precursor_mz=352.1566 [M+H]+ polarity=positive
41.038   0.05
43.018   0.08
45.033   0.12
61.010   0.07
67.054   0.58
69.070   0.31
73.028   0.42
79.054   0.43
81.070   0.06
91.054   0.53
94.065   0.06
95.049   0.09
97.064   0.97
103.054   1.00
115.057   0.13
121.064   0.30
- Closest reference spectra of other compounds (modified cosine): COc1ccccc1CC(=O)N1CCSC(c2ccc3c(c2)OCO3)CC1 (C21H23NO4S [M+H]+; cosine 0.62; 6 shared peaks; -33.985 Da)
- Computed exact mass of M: 351.1504
- What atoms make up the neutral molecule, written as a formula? C18H25NO4S
- Propose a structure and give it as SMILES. CSC1(CNC(=O)C2OCCOC2c2ccccc2)CCOCC1
- MS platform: Orbitrap ID-X
- Energy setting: NCE 60%
